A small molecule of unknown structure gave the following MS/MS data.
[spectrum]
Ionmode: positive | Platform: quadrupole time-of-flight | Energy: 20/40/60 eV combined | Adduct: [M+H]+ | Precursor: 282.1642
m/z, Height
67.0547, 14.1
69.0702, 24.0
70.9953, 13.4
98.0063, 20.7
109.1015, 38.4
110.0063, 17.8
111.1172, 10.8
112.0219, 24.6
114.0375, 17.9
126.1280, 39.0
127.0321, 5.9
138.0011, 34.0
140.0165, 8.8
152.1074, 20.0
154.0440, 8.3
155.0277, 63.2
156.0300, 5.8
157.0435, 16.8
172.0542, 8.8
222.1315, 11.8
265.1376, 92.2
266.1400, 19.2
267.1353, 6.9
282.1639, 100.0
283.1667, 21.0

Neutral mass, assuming [M+H]+: 282.1642 - 1.0073 = 281.1569 Da.
Mass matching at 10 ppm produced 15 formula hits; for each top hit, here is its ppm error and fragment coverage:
C11H24FN3O2S -1.4 ppm, 29%
C14H23N3OS +2.6 ppm, 89%
C13H25ClFNO2 +4.0 ppm, 48%
C12H25FNO3P +4.7 ppm, 43%
m/z 138.0011 unexplained by C13H25ClFNO2; explained by C14H23N3OS as C6H4NOS+.
Formula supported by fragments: C14H23N3OS, +2.6 ppm, RDBE 5.
Candidate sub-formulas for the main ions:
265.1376 C14H21N2OS+, loss of ammonia (H3N)
155.0277 C6H7N2OS+, loss of C8H17N
152.1074 C9H14NO+, loss of C5H10N2S
138.0011 C6H4NOS+, loss of C8H20N2
126.1280 C8H16N+, loss of C6H8N2OS
112.0219 C5H6NS+, loss of C9H18N2O
109.1015 C8H13+, loss of C6H11N3OS
98.0063 C4H4NS+, loss of C10H20N2O
69.0702 C5H9+, loss of C9H15N3OS
Cleavage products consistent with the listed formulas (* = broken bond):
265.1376 *Cc1nc(CC(=O)NC2CCC(CC)CC2)cs1
155.0277 *C(=O)Cc1csc(CN)n1
152.1074 *C(=O)NC1CCC(CC)CC1
138.0011 *Cc1nc(CC(*)=O)cs1
Compound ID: 2-[2-(aminomethyl)-1,3-thiazol-4-yl]-N-(4-ethylcyclohexyl)acetamide; molecular formula C14H23N3OS; SMILES c1(CN)nc(CC(=O)NC2CCC(CC)CC2)cs1
